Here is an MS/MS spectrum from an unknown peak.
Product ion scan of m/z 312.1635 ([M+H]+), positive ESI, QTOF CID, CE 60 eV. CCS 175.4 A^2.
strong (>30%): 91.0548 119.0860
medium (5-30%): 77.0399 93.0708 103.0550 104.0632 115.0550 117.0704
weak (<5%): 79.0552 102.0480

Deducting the [M+H]+ adduct from the precursor gives 312.1635 - 1.0073 = 311.1562 Da.
Elemental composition C16H25NO3S (+2.3 ppm, RDBE 5), picked from 23 formulas within 10 ppm.
Interpreting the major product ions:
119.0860 C9H11+, loss of C7H15NO3S
117.0704 C9H9+, loss of C7H17NO3S
115.0550 C9H7+, loss of C7H19NO3S
104.0632 C8H8+, loss of C8H18NO3S
103.0550 C8H7+, loss of C8H19NO3S
93.0708 C7H9+, loss of C9H17NO3S
91.0548 C7H7+, loss of C9H19NO3S; benzyl/tropylium
79.0552 C6H7+, loss of C10H19NO3S
77.0399 C6H5+, loss of C10H21NO3S; phenyl
The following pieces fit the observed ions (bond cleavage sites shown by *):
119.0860 *Cc1cc(C)cc(C)c1
117.0704 *Cc1cc(C)cc(C)c1
104.0632 *c1cc(C)cc(C)c1
103.0550 *c1cc(C)cc(C)c1
Our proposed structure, Cc1cc(C)cc(CN(C)CC2(O)CCS(=O)(=O)CC2)c1, matches the formula C16H25NO3S.
